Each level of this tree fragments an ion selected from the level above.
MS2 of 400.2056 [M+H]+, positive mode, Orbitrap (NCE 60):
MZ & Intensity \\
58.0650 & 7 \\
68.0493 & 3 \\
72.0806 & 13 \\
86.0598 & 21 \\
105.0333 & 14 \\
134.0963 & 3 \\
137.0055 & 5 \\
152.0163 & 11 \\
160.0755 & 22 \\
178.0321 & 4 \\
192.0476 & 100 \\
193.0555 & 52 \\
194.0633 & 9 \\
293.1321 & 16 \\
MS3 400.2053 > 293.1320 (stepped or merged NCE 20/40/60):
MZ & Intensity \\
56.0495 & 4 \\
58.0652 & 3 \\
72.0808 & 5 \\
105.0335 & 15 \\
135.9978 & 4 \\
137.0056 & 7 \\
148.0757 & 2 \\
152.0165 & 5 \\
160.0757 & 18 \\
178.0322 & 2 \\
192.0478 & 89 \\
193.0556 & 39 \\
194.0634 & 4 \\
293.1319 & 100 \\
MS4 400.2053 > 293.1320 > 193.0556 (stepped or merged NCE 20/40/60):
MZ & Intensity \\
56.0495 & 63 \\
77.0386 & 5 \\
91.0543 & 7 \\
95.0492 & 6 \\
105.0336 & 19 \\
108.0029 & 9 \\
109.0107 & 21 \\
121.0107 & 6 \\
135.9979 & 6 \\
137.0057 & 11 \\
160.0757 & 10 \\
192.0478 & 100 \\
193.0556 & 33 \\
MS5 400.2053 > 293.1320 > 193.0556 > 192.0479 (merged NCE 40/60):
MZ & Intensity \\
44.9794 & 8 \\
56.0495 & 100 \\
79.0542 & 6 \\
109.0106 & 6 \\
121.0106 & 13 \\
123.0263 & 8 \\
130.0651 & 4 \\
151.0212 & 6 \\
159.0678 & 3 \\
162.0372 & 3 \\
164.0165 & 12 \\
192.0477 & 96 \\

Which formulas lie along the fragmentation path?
C22H30N3O2S+ -(C7H9N)-> C15H21N2O2S+ -(C5H10NO)-> C10H11NOS+ -(H)-> C10H10NOS+
FORMULA	C22H29N3O2S
SMILES	CC(C)NC(=O)CSc1ccccc1C(=O)N(C)CCN(C)c1ccccc1
